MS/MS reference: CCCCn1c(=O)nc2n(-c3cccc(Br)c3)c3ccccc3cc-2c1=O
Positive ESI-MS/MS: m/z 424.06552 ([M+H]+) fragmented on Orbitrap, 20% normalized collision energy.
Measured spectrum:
strong (>30%): 424.06580 [C21H19BrN3O2+]
medium (5-30%): 245.05910 246.06181
weak (<5%): 368.00324 [C17H11BrN3O2+]
